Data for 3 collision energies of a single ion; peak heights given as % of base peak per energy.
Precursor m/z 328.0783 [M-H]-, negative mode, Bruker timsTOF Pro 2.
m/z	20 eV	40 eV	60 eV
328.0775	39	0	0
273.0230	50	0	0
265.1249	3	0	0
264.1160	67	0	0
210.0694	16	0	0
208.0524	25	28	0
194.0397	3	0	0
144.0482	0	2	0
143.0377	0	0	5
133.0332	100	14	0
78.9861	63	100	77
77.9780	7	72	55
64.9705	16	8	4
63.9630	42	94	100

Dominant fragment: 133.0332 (C5H9O2S-) at low energy, 63.9630 (O2S-) at high energy.
- Write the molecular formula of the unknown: C15H20ClNO3S
- Which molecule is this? 2-(but-2-ene-1-sulfonyl)-N-[1-(4-chlorophenyl)propyl]acetamide
- Write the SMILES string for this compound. c1cc(C(CC)NC(=O)CS(=O)(=O)CC=CC)ccc1Cl
